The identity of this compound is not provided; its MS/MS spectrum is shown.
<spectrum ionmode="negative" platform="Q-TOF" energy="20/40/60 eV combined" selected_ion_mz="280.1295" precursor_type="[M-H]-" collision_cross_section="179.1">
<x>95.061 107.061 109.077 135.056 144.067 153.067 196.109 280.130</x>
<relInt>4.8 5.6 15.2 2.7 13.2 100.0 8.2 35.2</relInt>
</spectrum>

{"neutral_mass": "281.1376", "precursor_ion": "C13H18N3O4-", "fragments": "196.109 C9H14N3O2-, 144.067 C6H10NO3-, 109.077 C6H9N2-, 107.061 C6H7N2-, 95.061 C5H7N2-", "formula": "C13H19N3O4", "rdbe": "6", "groups": "carboxylic acid, amide, morpholine, pyrazole", "smiles": "Cc1cc(C)n(CC(=O)N2CCOC(CC(=O)O)C2)n1"}
